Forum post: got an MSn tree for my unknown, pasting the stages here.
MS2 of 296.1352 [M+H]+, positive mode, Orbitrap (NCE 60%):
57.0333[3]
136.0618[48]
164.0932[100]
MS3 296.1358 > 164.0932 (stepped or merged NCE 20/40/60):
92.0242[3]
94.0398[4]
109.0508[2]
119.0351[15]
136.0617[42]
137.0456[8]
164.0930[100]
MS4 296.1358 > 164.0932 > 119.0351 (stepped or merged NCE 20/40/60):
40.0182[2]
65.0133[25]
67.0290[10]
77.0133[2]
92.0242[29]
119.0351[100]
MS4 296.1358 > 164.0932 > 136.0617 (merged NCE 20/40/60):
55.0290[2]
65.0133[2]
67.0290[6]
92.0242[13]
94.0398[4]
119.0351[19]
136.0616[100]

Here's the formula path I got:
C12H18N5O4+ -(C5H8O4)-> C7H10N5+ -(C2H7N)-> C5H3N4+
C12H18N5O4+ -(C5H8O4)-> C7H10N5+ -(C2H4)-> C5H6N5+
Q: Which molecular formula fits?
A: C12H17N5O4
Q: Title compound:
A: n6-ethyladenosine
Q: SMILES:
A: CCNc1ncnc2c1ncn2C1OC(CO)C(O)C1O
